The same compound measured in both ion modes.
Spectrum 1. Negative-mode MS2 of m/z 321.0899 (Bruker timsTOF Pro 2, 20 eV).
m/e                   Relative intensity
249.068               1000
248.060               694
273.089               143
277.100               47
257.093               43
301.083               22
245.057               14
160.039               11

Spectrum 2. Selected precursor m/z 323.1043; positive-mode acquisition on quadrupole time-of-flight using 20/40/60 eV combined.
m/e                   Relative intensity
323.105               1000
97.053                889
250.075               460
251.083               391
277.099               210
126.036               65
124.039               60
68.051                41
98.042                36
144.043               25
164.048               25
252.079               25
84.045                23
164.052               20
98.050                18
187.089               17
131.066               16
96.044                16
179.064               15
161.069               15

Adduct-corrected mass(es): 322.0972 from 321.0899 as [M-H]-, 322.0970 from 323.1043 as [M+H]+.
formula: C15H15FN2O5
fragments: from the [M-H]- precursor, 277.100 C14H14FN2O3-; 257.093 C14H13N2O3-; 249.068 C12H10FN2O3-; 248.060 C12H9FN2O3-
smiles: Fc1cc(NC(=O)c2oc(C)nc2C)ccc1OC(C)C(=O)O
